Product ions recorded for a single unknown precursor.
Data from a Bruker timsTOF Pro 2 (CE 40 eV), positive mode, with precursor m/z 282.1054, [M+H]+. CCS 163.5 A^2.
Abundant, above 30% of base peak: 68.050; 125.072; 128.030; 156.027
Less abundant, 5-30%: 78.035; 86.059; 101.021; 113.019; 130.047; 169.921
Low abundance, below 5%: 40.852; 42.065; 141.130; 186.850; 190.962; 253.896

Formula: C13H13F2N3O2
Smiles: CC(CC#N)N(C)C(=O)C(=O)Nc1cc(F)cc(F)c1
